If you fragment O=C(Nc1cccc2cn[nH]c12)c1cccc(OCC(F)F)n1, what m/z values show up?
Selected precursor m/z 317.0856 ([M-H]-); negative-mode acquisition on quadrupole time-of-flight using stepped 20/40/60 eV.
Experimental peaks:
88.019 | 29 (C6H2N-); 115.029 | 31 (C7H3N2-); 138.036 | 64 (C7H5FNO-); 158.036 | 770 (C8H4N3O-); 169.085 | 81; 234.070 | 45; 277.070 | 65 (C15H9N4O2-); 277.078 | 49; 317.086 | 999 (C15H11F2N4O2-)
CCS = 179.2
